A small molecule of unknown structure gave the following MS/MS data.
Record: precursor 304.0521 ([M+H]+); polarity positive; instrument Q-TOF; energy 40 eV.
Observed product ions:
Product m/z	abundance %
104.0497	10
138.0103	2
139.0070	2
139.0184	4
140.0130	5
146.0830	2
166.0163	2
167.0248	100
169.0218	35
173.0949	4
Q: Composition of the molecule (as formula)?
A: C11H14ClN3O3S
Q: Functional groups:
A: methoxy, aniline nitrogen, sulfonamide, benzene ring, pyrazole, aryl chloride
Q: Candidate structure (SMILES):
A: COC(C)CS(=O)(=O)Nc1cc(Cl)cc2cn[nH]c12
